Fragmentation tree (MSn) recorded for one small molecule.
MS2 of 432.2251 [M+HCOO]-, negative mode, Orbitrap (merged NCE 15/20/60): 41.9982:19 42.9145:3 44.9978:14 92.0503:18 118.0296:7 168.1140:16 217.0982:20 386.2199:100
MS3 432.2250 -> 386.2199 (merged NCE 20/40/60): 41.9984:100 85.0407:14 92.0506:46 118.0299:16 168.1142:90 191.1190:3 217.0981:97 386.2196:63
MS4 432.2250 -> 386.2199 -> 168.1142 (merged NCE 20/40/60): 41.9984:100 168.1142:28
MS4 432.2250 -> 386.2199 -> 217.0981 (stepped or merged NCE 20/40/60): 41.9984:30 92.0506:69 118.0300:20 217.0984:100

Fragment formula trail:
C21H30N5O5- -(CH2O2)-> C20H28N5O3- -(C12H14N2O2)-> C8H14N3O-
C21H30N5O5- -(CH2O2)-> C20H28N5O3- -(C8H15N3O)-> C12H13N2O2-
Which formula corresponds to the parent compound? C20H29N5O3
Compound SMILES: CC(C)(C)NC(=O)c1cccc(NC(=O)N2CCC(N3CCNC3=O)CC2)c1
